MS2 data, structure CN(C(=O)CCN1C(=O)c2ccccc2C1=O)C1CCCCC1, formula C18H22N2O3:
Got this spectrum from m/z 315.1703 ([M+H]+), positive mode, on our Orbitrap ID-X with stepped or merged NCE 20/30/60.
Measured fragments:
mz: 55.0539,59.0488,83.0851,114.1275,160.0391,202.0498,212.1183,215.0816,233.0922,257.1286,283.1448,315.1705
norm. int.: 0.055,0.081,0.026,0.218,0.659,1.000,0.052,0.065,0.373,0.160,0.023,0.636
ion: C4H7+,C3H7O+,C6H11+,C7H16N+,C9H6NO2+,C11H8NO3+,-,C12H11N2O2+,C12H13N2O3+,C15H17N2O2+,C17H19N2O2+,C18H23N2O3+
